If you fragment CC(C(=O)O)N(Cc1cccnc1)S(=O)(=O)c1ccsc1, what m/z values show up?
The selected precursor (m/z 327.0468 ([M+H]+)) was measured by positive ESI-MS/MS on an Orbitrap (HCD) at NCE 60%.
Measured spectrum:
strong (>30%): 93.0569 [C6H7N+] 94.0647 [C6H8N+] 135.0913 [C8H11N2+]
medium (5-30%): 92.0491 [C6H6N+] 118.0647 [C8H8N+] 120.0678 [C7H8N2+]
weak (<5%): 65.0383 107.0600 [C6H7N2+]
